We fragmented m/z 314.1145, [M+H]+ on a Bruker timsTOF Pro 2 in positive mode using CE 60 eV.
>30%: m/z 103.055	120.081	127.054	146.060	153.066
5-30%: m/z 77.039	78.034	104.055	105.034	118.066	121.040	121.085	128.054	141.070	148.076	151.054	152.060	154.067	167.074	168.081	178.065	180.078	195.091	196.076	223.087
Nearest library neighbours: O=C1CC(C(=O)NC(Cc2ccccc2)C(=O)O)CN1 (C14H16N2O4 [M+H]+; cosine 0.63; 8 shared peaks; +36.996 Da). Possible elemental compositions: C9H21ClN5O3P (+0.5 ppm), C16H15N3O4 (+3.1 ppm), C12H19F3NO3P (+5.6 ppm), C11H16ClN7O2 (+5.8 ppm), C21H15NO2 (-9.8 ppm); 45 CHNOPSFCl formulas within 10 ppm. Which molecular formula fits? C16H15N3O4. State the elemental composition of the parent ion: C16H16N3O4+. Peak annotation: 180.078 C8H10N3O2+; 146.060 C9H8NO+; 121.040 C6H5N2O+; 120.081 C8H10N+; 118.066 C8H8N+; 103.055 C8H7+; 78.034 C5H4N+; 77.039 C6H5+. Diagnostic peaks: 77.039 = phenyl. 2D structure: CC(NC(=O)c1ccc(C(=O)O)nc1)(C(N)=O)c1ccccc1.
